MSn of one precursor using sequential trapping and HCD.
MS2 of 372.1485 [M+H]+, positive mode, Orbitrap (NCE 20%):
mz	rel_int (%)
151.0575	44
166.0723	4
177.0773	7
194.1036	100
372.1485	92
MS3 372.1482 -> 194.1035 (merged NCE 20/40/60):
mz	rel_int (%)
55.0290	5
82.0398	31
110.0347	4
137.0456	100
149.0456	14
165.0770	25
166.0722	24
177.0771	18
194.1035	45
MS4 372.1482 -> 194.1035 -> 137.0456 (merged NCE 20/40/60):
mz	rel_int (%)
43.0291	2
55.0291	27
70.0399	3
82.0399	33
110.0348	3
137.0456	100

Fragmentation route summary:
C18H22N5O2S+ -(C10H10OS)-> C8H12N5O+ -(C3H7N)-> C5H5N4O+
1. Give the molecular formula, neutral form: C18H21N5O2S
2. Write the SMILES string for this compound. CCOc1nccn2c(CNC(=O)C3(c4cccs4)CCCC3)nnc12
